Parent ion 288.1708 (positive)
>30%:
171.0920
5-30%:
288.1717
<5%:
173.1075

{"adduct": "[M+H]+", "candidate_formulas": "C16H21N3O2 (+0.5 ppm), C9H21N9S (-1.9 ppm), C13H25ClF3N (+2.7 ppm), C11H24F3N3S (-2.7 ppm), C10H23F2N3O4 (-7.4 ppm); 15 CHNOPSFCl formulas within 10 ppm", "formula": "C16H21N3O2", "name": "[3-({[3-(1-methyl-1H-pyrazol-4-yl)phenyl]methyl}amino)oxolan-3-yl]methanol", "smiles": "Cn1cc(-c2cccc(CNC3(CO)CCOC3)c2)cn1", "instrument": "Bruker timsTOF Pro 2", "collision_energy": "20 eV", "ccs": "176.4"}
